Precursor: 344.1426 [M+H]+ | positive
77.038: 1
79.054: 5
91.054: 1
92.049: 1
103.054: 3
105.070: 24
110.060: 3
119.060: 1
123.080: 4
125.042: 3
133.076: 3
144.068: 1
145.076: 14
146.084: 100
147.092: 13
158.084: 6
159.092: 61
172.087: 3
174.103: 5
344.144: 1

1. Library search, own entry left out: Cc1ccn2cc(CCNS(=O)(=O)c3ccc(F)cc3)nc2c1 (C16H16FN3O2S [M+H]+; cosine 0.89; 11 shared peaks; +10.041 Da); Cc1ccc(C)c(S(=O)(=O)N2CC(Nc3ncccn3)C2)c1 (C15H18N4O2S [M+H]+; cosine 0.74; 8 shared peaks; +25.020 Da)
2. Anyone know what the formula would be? C18H21N3O2S
3. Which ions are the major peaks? 159.092 C10H11N2+; 147.092 C9H11N2+; 146.084 C9H10N2+; 145.076 C9H9N2+; 105.070 C8H9+
4. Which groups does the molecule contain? sulfonamide; benzene ring; pyridine; imidazole
5. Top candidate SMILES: Cc1ccc(S(=O)(=O)NCCc2cn3cccc(C)c3n2)c(C)c1
6. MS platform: Orbitrap ID-X
7. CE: NCE 60%
